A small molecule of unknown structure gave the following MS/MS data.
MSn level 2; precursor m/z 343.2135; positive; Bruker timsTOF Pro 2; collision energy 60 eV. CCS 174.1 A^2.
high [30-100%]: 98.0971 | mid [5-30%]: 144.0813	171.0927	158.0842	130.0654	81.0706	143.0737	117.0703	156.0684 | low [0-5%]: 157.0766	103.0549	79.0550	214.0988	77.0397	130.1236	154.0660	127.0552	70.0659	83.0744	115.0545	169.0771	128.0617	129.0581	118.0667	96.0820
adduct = [M+H]+
neutral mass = 342.2056
fragments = 171.0927 C11H11N2+; 158.0842 C10H10N2+; 98.0971 C6H12N+
diagnostic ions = 77.0397 = phenyl
formula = C19H26N4O2
name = 4-methoxy-2-methyl-N-{2-[4-(1H-pyrazol-1-yl)phenyl]ethyl}piperidine-1-carboxamide
smiles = COC1CCN(C(=O)NCCc2ccc(-n3cccn3)cc2)C(C)C1
